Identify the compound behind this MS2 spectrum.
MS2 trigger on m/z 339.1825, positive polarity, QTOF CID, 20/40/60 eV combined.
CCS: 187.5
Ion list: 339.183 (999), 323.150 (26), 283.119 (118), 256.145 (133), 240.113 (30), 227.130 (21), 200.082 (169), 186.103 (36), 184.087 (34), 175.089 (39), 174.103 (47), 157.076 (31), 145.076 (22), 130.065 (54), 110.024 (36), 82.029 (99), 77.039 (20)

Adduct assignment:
[M+H-H2O]+
Suggest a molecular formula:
C19H24N4O3
Compound:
N-[(1-acetylpyrrolidin-3-yl)methyl]-1-(4-methoxyphenyl)-5-methyl-1H-pyrazole-3-carboxamide
Annotation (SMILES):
COc1ccc(-n2nc(C(=O)NCC3CCN(C(C)=O)C3)cc2C)cc1
